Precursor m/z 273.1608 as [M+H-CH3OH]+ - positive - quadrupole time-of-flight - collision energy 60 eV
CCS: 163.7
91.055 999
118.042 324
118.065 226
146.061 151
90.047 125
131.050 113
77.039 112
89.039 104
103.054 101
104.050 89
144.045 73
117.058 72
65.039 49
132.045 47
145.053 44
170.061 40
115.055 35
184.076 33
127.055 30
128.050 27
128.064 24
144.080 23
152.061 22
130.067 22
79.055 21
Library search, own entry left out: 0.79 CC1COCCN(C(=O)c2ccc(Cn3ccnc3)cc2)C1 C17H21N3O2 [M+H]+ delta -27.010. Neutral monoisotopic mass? 304.1787. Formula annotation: C17H24N2O3. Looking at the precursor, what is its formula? C16H21N2O2+. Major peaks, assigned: 146.061 C9H8NO+; 118.065 C8H8N+; 118.042 C8H6O+; 91.055 C7H7+; 90.047 C7H6+. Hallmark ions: 91.055 = benzyl/tropylium; 77.039 = phenyl. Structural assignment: CCC(=O)NC1CCN(C(=O)C(OC)c2ccccc2)CC1.
